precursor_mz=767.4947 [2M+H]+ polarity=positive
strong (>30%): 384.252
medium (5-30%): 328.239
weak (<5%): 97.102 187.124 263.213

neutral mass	383.2434
formula	C20H29N7O
fragments	384.252 C20H30N7O+
smiles	CC(C)(C(=O)NCC12CCCC1CN(c1ccc3nnnn3n1)C2)C1CCC1
instrument	Bruker timsTOF Pro 2
collision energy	20/40/60 eV combined
ccs	280.7
